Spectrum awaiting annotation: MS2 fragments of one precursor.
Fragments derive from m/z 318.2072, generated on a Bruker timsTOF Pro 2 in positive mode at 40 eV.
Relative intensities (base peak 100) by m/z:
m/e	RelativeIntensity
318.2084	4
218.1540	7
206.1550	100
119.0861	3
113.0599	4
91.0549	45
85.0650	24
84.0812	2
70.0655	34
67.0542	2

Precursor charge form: [M+H]+. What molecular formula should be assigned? C19H27NO3. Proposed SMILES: O=C(C1CCCOC1)N1CCC(OCCCc2ccccc2)C1. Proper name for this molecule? 1-(oxane-3-carbonyl)-3-(3-phenylpropoxy)pyrrolidine.
